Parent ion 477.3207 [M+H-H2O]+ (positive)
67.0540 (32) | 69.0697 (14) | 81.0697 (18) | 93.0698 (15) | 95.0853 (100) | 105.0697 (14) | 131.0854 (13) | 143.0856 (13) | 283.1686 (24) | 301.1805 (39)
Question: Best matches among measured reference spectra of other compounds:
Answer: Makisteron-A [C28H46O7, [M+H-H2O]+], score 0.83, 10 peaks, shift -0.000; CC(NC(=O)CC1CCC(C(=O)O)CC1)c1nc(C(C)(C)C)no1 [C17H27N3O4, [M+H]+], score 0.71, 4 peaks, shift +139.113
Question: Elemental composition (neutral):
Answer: C28H46O7
Question: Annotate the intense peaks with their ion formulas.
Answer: 301.1805 C19H25O3+, 95.0853 C7H11+, 67.0540 C5H7+
Question: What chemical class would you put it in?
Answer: Bile acids, alcohols and derivatives
Question: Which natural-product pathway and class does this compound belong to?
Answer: Terpenoids; Steroids
Question: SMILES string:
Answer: CC(C)C(C)(O)CC(O)C(C)(O)C1CCC2(O)C3=CC(=O)C4CC(O)C(O)CC4(C)C3CCC12C
Question: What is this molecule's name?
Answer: Panuosterone
Question: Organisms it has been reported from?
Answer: Tapinella panuoides
Question: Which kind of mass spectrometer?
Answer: Orbitrap ID-X
Question: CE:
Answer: NCE 60
